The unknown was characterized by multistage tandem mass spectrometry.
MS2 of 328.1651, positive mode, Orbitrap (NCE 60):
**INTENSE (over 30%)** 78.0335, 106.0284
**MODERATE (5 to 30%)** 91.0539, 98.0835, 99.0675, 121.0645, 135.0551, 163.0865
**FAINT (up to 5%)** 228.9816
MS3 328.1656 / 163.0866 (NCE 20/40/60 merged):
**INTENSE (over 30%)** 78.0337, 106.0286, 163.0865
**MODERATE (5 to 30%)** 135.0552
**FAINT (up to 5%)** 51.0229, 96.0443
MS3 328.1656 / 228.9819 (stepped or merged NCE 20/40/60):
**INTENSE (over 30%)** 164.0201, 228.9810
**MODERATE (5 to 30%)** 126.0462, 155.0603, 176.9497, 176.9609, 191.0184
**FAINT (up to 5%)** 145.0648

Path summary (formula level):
C18H22N3O3+, minus C9H11NO2 gives C9H11N2O+
Ion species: [M+H]+. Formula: C18H21N3O3. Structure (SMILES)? Cc1ccc(OCC(=O)NCCCNC(=O)c2cccnc2)cc1.
